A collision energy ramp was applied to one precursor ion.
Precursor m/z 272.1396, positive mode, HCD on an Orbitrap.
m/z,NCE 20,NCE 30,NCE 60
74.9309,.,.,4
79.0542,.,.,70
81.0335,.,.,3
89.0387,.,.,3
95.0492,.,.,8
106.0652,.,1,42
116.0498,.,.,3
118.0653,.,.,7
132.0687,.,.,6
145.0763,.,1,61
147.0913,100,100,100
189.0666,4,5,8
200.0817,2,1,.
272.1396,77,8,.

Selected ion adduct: [M+H]+
Which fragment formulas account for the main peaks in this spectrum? 147.0913 C9H11N2+; 145.0763 C9H9N2+; 106.0652 C7H8N+
Formula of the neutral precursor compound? C15H17N3O2
Give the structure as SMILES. Cc1ncc2c(n1)CCCC2NC(=O)Cc1ccco1
